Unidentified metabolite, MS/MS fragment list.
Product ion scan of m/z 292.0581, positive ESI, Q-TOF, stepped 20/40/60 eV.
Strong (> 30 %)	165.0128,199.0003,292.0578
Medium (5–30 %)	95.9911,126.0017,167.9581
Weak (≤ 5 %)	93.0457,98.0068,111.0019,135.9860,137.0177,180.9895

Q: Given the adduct [M+H]+, what is the neutral mass? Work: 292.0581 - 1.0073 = 291.0508 Da.
Filtering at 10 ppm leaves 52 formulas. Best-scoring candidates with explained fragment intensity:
C6H10F4N5O2P 0.0 ppm, 100%
C10H14FN3O2S2 -1.1 ppm, 100%
C13H13N3OS2 +2.8 ppm, 100%
C11H18NO2PS2 -2.9 ppm, 100%
Rather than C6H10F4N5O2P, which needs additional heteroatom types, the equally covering C13H13N3OS2 is selected (+2.8 ppm, RDBE 9).
Working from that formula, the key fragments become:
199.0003 C7H7N2OS2+, loss of C6H7N
167.9581 C6H2NOS2+, loss of C7H12N2
165.0128 C7H5N2OS+, loss of C6H9NS
137.0177 C6H5N2S+, loss of C7H9NOS
95.9911 C4H2NS+, loss of C9H12N2OS
Proposed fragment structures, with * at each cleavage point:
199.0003 *Sc1nc2ccsc2c(=O)n1C
165.0128 *c1nc2ccsc2c(=O)n1C
The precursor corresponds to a C13H13N3OS2 species with structure c1cc2nc(SC3CCC(C#N)C3)n(C)c(=O)c2s1.
